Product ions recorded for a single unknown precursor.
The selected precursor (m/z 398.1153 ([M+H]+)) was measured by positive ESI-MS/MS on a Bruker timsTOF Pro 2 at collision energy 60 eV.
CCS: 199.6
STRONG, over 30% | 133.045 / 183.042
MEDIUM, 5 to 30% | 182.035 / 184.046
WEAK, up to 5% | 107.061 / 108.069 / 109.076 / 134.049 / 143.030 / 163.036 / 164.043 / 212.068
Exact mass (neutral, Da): 397.1072. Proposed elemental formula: C18H18F3N3O2S. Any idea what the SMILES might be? Cn1cc(C2CS(=O)(=O)CCN2CC#Cc2ccc(C(F)(F)F)cc2)cn1.
